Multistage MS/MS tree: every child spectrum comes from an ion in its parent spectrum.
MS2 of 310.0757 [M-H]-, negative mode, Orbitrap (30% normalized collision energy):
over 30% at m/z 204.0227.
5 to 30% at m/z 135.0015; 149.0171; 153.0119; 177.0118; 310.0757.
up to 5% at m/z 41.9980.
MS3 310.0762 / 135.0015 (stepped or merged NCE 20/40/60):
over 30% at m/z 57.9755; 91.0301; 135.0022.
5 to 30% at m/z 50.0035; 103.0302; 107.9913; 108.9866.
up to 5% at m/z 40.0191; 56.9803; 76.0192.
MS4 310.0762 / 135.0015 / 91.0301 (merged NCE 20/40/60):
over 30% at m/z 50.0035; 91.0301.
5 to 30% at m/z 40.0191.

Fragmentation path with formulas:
C15H12N5OS-, minus C9H9N3O gives C6H3N2S-, minus CS gives C5H3N2-
{"formula": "C15H13N5OS", "smiles": "O=C(NC1CN(c2ccccn2)C1)c1ccc2nsnc2c1"}
